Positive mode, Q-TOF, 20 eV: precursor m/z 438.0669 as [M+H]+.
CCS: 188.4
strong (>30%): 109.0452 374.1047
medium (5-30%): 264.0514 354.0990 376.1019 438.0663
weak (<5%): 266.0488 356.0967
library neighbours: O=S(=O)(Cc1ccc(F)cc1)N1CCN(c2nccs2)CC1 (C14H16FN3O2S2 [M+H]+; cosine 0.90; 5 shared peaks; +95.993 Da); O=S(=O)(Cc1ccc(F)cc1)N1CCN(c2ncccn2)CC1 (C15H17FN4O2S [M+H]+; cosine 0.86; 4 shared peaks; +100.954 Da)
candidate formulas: C17H16ClF4N3O2S (+1.9 ppm), C16H21Cl2N3O5S (+4.0 ppm), C13H14F6N3O5P (+4.8 ppm), C17H8FN9O5 (-8.3 ppm); 305 CHNOPSFCl formulas within 10 ppm
formula: C17H16ClF4N3O2S
precursor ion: C17H17ClF4N3O2S+
fragments: 264.0514 C10H10ClF3N3+, 109.0452 C7H6F+
diagnostic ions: 109.0452 = fluorobenzyl
groups: sulfonamide; benzene ring; pyridine; piperazine; trifluoromethyl; aryl fluoride; aryl chloride
smiles: O=S(=O)(Cc1ccc(F)cc1)N1CCN(c2ncc(C(F)(F)F)cc2Cl)CC1
